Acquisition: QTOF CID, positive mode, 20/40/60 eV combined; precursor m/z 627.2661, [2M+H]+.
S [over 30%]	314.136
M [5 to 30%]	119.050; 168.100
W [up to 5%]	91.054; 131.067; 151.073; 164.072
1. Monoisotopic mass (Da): 313.1290
2. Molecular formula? C16H18F3NO2
3. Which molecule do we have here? N-[2-(trifluoromethyl)cyclohexyl]-2,3-dihydro-1-benzofuran-2-carboxamide
4. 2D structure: O=C(NC1CCCCC1C(F)(F)F)C1Cc2ccccc2O1
